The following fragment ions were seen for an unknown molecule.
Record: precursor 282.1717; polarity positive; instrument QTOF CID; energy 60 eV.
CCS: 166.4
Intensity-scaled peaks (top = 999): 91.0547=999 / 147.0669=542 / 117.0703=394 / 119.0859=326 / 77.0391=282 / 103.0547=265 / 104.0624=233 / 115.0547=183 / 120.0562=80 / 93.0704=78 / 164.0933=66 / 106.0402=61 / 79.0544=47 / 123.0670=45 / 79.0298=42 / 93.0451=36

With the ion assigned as [M+H]+, the free molecule has mass 282.1717 - 1.0073 = 281.1644.
Formula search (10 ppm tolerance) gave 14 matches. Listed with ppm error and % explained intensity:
C16H19N5 +1.3 ppm, 100%
C13H20FN5O -2.7 ppm, 100%
C15H24ClN3 -5.2 ppm, 77%
C15H23NO4 +6.1 ppm, 71%
C10H21F2N5O2 -6.8 ppm, 6%
Parsimony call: C16H19N5 (+1.3 ppm, RDBE 10) beats C13H20FN5O, which covers the fragments equally but needs more heteroatom kinds.
Assigned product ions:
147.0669 C7H7N4+, loss of C9H13N
119.0859 C9H11+, loss of C7H9N5
117.0703 C9H9+, loss of C7H11N5
115.0547 C9H7+, loss of C7H13N5
104.0624 C8H8+, loss of C8H12N5
103.0547 C8H7+, loss of C8H13N5
93.0704 C7H9+, loss of C9H11N5
91.0547 C7H7+, loss of C9H13N5; benzyl/tropylium
77.0391 C6H5+, loss of C10H15N5; phenyl
Fragment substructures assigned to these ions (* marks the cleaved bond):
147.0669 *c1nc(C)nc2c1cnn2C
119.0859 *C(C)c1ccccc1C
117.0703 *C(C)c1ccccc1C
93.0704 *c1ccccc1C
Pretty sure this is 1,6-dimethyl-N-[1-(2-methylphenyl)ethyl]-1H-pyrazolo[3,4-d]pyrimidin-4-amine, C16H19N5, SMILES Cc1nc(NC(C)c2ccccc2C)c2cnn(C)c2n1.
